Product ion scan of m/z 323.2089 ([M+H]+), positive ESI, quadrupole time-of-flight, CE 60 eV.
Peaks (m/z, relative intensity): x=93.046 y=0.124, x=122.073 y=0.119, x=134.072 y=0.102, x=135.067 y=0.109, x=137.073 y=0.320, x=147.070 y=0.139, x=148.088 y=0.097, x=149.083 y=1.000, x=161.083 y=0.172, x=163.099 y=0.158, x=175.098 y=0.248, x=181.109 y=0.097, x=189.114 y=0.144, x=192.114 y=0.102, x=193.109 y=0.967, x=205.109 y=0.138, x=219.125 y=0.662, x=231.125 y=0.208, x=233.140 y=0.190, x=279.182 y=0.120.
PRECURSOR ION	C16H27N4O3+
FRAGMENTS	231.125 C12H15N4O+, 219.125 C11H15N4O+, 193.109 C9H13N4O+, 175.098 C9H11N4+, 149.083 C7H9N4+
FORMULA	C16H26N4O3
SMILES	COCC1CN(c2cc(N3CCOCC3)ncn2)CC(C)(C)O1
